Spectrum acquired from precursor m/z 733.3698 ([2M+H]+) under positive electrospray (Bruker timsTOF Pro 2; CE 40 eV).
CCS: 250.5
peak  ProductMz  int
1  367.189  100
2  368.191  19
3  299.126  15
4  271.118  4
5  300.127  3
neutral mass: 366.1804
formula: C19H22N6O2
groups: pyridine
smiles: n1nn(C2CCCC2)c2c1CCC(c1nc(-c3ccn(C)c(=O)c3)no1)C2
